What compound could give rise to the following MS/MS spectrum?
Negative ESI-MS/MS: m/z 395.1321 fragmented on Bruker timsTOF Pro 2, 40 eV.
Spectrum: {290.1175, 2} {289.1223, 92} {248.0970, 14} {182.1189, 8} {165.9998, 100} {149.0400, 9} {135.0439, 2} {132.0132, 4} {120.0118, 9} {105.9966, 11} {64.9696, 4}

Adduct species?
[M+HCOO]-
What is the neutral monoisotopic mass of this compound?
350.1334
Formula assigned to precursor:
C15H27N2O6S2-
List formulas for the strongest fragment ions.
289.1223 C12H21N2O4S-; 248.0970 C10H18NO4S-; 165.9998 C4H8NO2S2-
Calculated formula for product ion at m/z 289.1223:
C12H21N2O4S-
Product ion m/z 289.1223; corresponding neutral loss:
C3H6O2S
Formula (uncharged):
C14H26N2O4S2
RDBE:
3
Groups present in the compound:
amide, sulfonamide, thioether
Which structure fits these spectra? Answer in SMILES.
CC1CCC(CCC(=O)NCCS(=O)(=O)N2CCSCC2)O1
Which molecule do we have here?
3-(5-methyloxolan-2-yl)-N-[2-(thiomorpholine-4-sulfonyl)ethyl]propanamide
